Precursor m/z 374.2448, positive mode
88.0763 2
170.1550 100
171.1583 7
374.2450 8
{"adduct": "[M+H]+", "formula": "C21H31N3O3", "fragments": "170.1550 C10H20NO+", "smiles": "Cc1cc(C)cc(OCc2noc(CN(CC(C)O)C3CCCCC3)n2)c1", "instrument": "Bruker timsTOF Pro 2", "collision_energy": "20 eV", "ccs": "189.4"}
